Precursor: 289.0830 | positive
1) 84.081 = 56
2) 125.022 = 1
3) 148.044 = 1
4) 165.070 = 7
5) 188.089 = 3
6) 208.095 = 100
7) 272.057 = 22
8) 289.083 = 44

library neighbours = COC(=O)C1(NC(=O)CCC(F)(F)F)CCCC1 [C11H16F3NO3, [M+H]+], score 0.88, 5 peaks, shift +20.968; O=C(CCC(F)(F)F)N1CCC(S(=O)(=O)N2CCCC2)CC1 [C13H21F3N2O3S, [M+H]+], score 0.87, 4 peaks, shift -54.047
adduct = [M+H]+
candidate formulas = C8H18Cl2N4O3 (+0.4 ppm), C9H15F3N2O3S (+0.6 ppm), C11H16ClF3O3 (+6.0 ppm), C7H12F4N6S (-8.0 ppm), C9H12F4N2O4 (+8.3 ppm); 49 CHNOPSFCl formulas within 10 ppm
formula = C9H15F3N2O3S
rdbe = 2
smiles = NS(=O)(=O)C1CCCN(C(=O)CCC(F)(F)F)C1
instrument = Bruker timsTOF Pro 2
collision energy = 20 eV
ccs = 151.1
